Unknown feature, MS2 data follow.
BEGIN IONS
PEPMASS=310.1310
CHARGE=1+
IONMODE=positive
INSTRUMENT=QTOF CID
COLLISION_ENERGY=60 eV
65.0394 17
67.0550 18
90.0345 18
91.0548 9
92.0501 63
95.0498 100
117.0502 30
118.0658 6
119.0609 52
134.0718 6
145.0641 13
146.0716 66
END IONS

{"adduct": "[M+H]+", "formula": "C16H15N5O2", "smiles": "Cc1cnc2c(cnn2Cc2nc(C(C)c3ccco3)no2)c1"}
